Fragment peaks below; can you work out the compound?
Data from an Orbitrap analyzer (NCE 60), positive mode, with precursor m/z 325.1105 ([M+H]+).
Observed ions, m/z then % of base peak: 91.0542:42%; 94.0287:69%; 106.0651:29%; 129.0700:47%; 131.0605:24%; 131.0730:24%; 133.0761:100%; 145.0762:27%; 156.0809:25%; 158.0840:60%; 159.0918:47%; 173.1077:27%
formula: C17H16N4OS
smiles: CC(C)(C)c1ccc(-c2nn3c(-c4ccco4)nnc3s2)cc1
name: 6-(4-tert-butylphenyl)-3-(2-furyl)[1,2,4]triazolo[3,4-b][1,3,4]thiadiazole
